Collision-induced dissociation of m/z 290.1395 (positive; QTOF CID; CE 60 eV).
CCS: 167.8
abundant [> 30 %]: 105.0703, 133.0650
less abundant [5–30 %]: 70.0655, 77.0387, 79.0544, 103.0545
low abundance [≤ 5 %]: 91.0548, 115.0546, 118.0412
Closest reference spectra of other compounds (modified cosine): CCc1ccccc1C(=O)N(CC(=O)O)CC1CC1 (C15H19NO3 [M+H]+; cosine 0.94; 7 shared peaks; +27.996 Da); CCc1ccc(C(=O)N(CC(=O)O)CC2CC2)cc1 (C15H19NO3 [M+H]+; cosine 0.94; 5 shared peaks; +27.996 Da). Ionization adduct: [M+H-H2O]+. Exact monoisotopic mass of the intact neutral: 307.1420. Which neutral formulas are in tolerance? C9H19ClFN9 (-2.6 ppm), C16H21NO5 (+2.7 ppm), C14H23F2NO2S (+3.4 ppm), C17H22FNOS (+7.1 ppm), C11H19F2N5O3 (-9.1 ppm); 23 CHNOPSFCl formulas within 10 ppm. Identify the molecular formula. C16H21NO5. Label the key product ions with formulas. 133.0650 C9H9O+; 105.0703 C8H9+; 77.0387 C6H5+. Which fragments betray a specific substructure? 77.0387 = phenyl. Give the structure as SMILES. COc1ccccc1OCCC(=O)N1CCCC(C(=O)O)C1.
